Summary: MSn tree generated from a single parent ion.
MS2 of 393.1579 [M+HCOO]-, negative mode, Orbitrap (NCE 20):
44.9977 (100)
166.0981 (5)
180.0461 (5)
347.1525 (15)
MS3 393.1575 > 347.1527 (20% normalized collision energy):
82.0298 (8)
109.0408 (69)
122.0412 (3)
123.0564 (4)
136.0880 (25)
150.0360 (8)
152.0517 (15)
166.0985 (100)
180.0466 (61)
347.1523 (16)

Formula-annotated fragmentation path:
C18H22FN4O5- -(CH2O2)-> C17H20FN4O3-
1. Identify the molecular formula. C17H21FN4O3
2. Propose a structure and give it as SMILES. Cn1cc(C2CN(C(=O)NCc3ccc(CO)c(F)c3)CCO2)cn1
